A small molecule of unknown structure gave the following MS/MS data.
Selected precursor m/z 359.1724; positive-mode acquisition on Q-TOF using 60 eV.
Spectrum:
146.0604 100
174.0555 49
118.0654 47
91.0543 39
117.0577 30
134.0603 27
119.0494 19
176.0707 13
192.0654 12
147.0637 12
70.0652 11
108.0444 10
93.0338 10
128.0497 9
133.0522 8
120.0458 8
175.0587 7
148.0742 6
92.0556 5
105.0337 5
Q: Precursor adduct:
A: [M+H]+
Q: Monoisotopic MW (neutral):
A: 358.1641
Q: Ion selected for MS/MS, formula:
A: C18H23N4O4+
Q: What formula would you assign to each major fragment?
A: 119.0494 C8H7O+; 108.0444 C6H6NO+; 93.0338 C6H5O+; 91.0543 C7H7+; 70.0652 C4H8N+
Q: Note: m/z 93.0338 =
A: C6H5O+
Q: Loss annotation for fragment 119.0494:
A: C10H16N4O3
Q: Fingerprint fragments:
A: 70.0652 = pyrrolinium (proline/pyrrolidine immonium)
Q: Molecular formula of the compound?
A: C18H22N4O4
Q: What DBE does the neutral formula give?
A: 10
Q: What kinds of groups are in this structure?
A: carboxylic acid; amide; benzene ring; pyrrolidine
Q: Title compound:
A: 1-{5-methyl-1-[4-(propan-2-yloxy)phenyl]-1H-1,2,3-triazole-4-carbonyl}pyrrolidine-2-carboxylic acid
Q: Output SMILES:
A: Cc1c(C(=O)N2CCCC2C(=O)O)nnn1-c1ccc(OC(C)C)cc1
